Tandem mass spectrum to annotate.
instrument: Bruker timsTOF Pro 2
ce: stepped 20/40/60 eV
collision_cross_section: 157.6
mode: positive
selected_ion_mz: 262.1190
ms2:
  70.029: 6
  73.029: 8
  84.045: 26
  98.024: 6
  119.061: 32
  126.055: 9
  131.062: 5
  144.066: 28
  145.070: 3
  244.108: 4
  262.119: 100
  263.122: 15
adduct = [M+H]+
formula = C13H15N3O3
smiles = O=C(O)CCNC(=O)CCn1cnc2ccccc21
